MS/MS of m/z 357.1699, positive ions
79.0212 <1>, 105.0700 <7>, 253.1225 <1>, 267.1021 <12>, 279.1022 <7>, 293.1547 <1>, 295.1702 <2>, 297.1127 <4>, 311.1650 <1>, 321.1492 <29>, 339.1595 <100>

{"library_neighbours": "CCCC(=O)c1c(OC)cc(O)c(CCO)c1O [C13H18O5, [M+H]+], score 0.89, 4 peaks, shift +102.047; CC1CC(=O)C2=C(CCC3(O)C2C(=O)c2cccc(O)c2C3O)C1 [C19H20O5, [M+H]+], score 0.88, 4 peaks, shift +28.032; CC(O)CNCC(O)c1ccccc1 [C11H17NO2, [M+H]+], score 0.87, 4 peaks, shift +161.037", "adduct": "[M+H]+", "neutral_mass": "356.1624", "formula": "C21H24O5", "precursor_ion": "C21H25O5+", "fragments": "339.1595 C21H23O4+; 321.1492 C21H21O3+; 267.1021 C17H15O3+", "neutral_losses": "H2O (water) to 339.1595; H4O2 (two waters) to 321.1492", "class": "Stilbenes", "groups": "carboxylic acid; alcohol; methoxy; benzene ring", "smiles": "COc1cc(CCc2ccccc2)c(C(=O)O)c2c1CC(C(C)(C)O)O2", "instrument": "Orbitrap ID-X", "collision_energy": "20% (normalized)"}
